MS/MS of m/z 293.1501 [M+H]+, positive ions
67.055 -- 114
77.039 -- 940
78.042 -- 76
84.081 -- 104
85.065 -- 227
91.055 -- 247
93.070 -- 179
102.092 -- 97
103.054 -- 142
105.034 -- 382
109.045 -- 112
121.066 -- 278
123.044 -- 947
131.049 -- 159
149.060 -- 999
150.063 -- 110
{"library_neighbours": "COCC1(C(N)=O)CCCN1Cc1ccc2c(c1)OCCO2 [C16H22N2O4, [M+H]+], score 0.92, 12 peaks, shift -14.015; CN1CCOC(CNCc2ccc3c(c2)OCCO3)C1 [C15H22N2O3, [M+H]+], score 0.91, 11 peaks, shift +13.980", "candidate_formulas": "C15H26ClFS (+0.2 ppm), C15H20N2O4 (+1.8 ppm), C12H21FN2O5 (-2.1 ppm), C13H25FN2S2 (-5.1 ppm); 23 CHNOPSFCl formulas within 10 ppm", "formula": "C15H20N2O4", "precursor_ion": "C15H21N2O4+", "fragments": "149.060 C9H9O2+, 123.044 C7H7O2+, 121.066 C8H9O+, 105.034 C7H5O+, 93.070 C7H9+, 91.055 C7H7+, 85.065 C5H9O+, 77.039 C6H5+", "diagnostic_ions": "91.055 = benzyl/tropylium, 77.039 = phenyl", "groups": "urea, benzene ring", "smiles": "O=C(NCc1ccc2c(c1)OCCO2)NCC1CCCO1", "instrument": "Bruker timsTOF Pro 2", "collision_energy": "60 eV", "ccs": "167.6"}
